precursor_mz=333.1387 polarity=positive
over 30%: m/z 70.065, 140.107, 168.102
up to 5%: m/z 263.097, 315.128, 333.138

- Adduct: [M+H]+
- Mass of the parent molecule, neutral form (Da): 332.1307
- Composition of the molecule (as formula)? C16H20N4O2S
- Peak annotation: 168.102 C9H14NO2+, 140.107 C8H14NO+, 70.065 C4H8N+
- Identity: 1-butanoyl-N-[3-(thiophen-2-yl)-1H-pyrazol-5-yl]pyrrolidine-2-carboxamide
- SMILES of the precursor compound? CCCC(=O)N1CCCC1C(=O)Nc1cc(-c2cccs2)n[nH]1
- Instrument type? Bruker timsTOF Pro 2
- Which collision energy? 20 eV
- Collision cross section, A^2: 183.1
